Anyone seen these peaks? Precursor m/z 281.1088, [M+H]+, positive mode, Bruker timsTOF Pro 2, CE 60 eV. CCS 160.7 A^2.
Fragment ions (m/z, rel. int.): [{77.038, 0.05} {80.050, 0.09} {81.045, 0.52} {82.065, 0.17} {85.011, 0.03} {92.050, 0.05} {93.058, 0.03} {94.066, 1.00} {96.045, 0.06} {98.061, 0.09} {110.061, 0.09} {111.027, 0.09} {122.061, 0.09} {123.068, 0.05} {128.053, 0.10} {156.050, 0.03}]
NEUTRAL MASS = 280.0994
FORMULA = C12H16N4O2S
SMILES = CC12CCC(=O)N1C(C(=O)NCc1cc[nH]n1)CS2
